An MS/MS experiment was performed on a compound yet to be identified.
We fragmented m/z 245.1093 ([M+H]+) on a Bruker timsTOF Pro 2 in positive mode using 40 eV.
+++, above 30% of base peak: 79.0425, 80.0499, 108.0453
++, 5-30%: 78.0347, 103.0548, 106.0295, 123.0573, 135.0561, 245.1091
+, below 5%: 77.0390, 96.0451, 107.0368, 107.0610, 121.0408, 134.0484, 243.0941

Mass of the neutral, [M+H]+ basis: 245.1093 - 1.0073 = 244.1020 Da
Of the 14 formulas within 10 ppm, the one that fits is C14H13FN2O (+3.4 ppm, RDBE 9).
The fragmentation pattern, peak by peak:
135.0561 C7H7N2O+, loss of C7H7F
123.0573 C6H7N2O+, loss of C8H7F
121.0408 C6H5N2O+, loss of C8H9F
108.0453 C6H6NO+, loss of C8H8FN
107.0368 C6H5NO+, loss of C8H9FN
106.0295 C6H4NO+, loss of C8H10FN
80.0499 C5H6N+, loss of C9H8FNO
77.0390 C6H5+, loss of C8H9FN2O; phenyl
Annotated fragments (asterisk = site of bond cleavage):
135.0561 *CNC(=O)c1cccnc1
123.0573 *NC(=O)c1cccnc1
121.0408 *NC(=O)c1cccnc1
108.0453 *C(=O)c1cccnc1
The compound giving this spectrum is N-[2-(3-fluorophenyl)ethyl]pyridine-3-carboxamide, C14H13FN2O, SMILES O=C(NCCc1cccc(F)c1)c1cccnc1.
Heads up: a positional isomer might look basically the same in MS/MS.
